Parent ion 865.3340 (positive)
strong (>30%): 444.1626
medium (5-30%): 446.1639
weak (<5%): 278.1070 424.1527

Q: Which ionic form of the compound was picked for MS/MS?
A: [2M+Na]+
Q: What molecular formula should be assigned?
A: C20H22F3N5O2
Q: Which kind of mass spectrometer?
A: Bruker timsTOF Pro 2
Q: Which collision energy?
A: 20/40/60 eV combined
Q: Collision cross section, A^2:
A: 265.4
